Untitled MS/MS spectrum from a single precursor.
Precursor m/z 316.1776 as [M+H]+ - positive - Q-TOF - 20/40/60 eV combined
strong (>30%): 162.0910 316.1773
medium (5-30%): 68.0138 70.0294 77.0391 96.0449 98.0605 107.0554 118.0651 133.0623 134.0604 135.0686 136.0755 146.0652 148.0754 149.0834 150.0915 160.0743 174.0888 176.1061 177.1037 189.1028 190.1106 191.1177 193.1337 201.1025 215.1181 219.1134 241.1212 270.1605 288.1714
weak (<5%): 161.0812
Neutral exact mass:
315.1695
What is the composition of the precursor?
C16H22N5O2+
Assigned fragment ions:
219.1134 C12H15N2O2+; 193.1337 C11H17N2O+; 162.0910 C10H12NO+; 150.0915 C9H12NO+; 134.0604 C8H8NO+
The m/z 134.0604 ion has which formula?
C8H8NO+
Formula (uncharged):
C16H21N5O2
IHD?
9
What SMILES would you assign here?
CCn1nncc1C(=O)N1CCN(c2cccc(OC)c2)CC1
